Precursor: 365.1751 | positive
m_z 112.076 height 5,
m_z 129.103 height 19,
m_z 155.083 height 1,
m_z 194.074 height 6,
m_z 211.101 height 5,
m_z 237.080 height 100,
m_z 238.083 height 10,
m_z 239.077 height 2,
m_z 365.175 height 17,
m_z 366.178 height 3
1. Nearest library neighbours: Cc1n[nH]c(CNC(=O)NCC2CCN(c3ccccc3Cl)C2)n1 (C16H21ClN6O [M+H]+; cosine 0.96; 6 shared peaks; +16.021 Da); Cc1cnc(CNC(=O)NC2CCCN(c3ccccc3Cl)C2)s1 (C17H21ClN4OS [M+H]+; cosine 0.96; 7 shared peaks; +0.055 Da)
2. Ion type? [M+H]+
3. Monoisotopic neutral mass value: 364.1666
4. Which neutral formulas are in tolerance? C18H25ClN4O2 (+3.3 ppm), C13H25FN6O3S (-4.0 ppm), C11H21F5N6O2 (+8.8 ppm); 69 CHNOPSFCl formulas within 10 ppm
5. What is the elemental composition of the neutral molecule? C18H25ClN4O2
6. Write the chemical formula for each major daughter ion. 237.080 C12H14ClN2O+; 211.101 C11H16ClN2+; 194.074 C11H13ClN+; 129.103 C6H13N2O+; 112.076 C6H10NO+
7. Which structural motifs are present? amide, aniline nitrogen, urea, benzene ring, piperidine, aryl chloride
8. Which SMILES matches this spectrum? C1CCC(NC(=O)NCCNC(=O)C2CC2)CN1c1ccccc1Cl
9. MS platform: Bruker timsTOF Pro 2
10. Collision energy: 20 eV
11. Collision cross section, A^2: 187.7
